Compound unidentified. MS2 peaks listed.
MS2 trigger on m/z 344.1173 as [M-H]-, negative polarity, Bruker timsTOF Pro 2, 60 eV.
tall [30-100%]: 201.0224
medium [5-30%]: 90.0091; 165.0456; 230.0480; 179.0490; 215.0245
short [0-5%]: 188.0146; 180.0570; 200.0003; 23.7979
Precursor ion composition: C18H19ClN3O2-. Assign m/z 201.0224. C11H6ClN2-. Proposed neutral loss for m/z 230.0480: C6H10O2. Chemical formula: C18H20ClN3O2. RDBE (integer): 10. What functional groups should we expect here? alcohol, nitrile, benzene ring, pyridine, aryl chloride. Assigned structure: OC1(CN(C)c2c(C#N)cnc3c(Cl)cc(C)cc23)CCOCC1.
